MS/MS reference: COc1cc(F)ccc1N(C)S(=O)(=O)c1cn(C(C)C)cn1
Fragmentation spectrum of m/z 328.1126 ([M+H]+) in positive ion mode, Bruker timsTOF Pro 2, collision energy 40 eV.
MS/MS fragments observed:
strong (>30%): 140.0510 155.0745
medium (5-30%): 112.0560
weak (<5%): 113.0396
CCS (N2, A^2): 172.9
